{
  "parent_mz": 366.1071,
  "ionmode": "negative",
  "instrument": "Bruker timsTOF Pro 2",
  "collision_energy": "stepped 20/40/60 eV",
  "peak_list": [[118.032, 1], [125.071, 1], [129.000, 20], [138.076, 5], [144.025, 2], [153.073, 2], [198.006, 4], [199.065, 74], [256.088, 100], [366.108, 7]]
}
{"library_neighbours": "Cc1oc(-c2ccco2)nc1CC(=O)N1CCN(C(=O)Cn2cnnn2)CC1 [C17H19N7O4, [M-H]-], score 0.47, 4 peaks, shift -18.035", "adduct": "[M-H]-", "formula": "C15H21N5O2S2", "fragments": "256.088 C9H14N5O2S-; 199.065 C7H11N4OS-; 198.006 C8H8NOS2-", "smiles": "Cn1c(SCC(=O)NCCc2cccs2)nnc1N1CCOCC1"}
